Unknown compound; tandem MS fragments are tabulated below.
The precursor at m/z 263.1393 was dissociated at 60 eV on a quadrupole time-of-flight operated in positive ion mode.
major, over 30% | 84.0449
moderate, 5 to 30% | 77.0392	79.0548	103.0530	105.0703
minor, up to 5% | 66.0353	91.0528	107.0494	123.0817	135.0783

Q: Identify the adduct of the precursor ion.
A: [M+H]+
Q: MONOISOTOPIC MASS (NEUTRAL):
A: 262.1317
Q: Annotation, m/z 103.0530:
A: C8H7+
Q: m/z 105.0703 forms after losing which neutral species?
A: C6H10N2O3
Q: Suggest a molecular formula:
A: C14H18N2O3
Q: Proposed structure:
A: Cc1cccc(C)c1OCC(=O)NC1CNC(=O)C1
Q: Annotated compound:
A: 2-(2,6-dimethylphenoxy)-N-(5-oxopyrrolidin-3-yl)acetamide
